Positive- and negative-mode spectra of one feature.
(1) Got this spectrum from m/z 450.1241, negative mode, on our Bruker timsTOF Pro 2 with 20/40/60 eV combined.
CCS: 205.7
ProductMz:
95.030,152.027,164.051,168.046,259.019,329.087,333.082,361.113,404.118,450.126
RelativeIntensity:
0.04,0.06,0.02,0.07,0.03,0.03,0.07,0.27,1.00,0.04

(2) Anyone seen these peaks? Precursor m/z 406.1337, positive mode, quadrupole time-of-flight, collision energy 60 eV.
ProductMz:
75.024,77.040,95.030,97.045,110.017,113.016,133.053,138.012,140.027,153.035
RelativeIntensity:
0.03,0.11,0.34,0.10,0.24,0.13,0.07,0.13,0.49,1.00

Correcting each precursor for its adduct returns 405.1259 from 450.1241 as [M+HCOO]-, 405.1264 from 406.1337 as [M+H]+.
{"formula": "C20H21ClFN3O3", "fragments": "from the [M+H]+ precursor, 153.035 C8H6FO2+; 97.045 C6H6F+; 95.030 C6H4F+", "smiles": "COc1ccc(F)cc1C(=O)N1CCN(C(C(N)=O)c2ccc(Cl)cc2)CC1"}
